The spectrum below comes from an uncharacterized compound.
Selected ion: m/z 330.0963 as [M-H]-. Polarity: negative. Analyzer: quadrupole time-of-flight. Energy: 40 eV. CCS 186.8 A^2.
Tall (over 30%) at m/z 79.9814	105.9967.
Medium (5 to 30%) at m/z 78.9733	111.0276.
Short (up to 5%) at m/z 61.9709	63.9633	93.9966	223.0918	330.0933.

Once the [M-H]- adduct is accounted for, M = 330.0963 + 1.0073 = 331.1036 Da.
Mass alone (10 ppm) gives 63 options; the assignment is C13H21N3O3S2, error +3.5 ppm, RDBE 5.
Top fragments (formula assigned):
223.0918 C11H15N2OS-, loss of C2H5NO2S
111.0276 C6H7S-, loss of C7H13N3O3S
105.9967 C2H4NO2S-, loss of C11H16N2OS
79.9814 H2NO2S-, loss of C13H18N2OS
78.9733 HNO2S-, loss of C13H19N2OS
Structural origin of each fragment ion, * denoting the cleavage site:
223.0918 *N1CCN(C(=O)c2csc(C)c2C)CC1
111.0276 *c1csc(C)c1C
105.9967 *CCS(N)(=O)=O
79.9814 *S(N)(=O)=O
Hence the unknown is Cc1scc(C(=O)N2CCN(CCS(N)(=O)=O)CC2)c1C, corresponding to C13H21N3O3S2.
